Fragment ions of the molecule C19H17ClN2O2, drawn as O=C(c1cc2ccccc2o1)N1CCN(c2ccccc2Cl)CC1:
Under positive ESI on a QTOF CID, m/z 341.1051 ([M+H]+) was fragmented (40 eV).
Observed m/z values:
strong (>30%): 145.029
medium (5-30%): 89.039 214.087
weak (<5%): 188.071 298.064
CCS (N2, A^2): 182.7
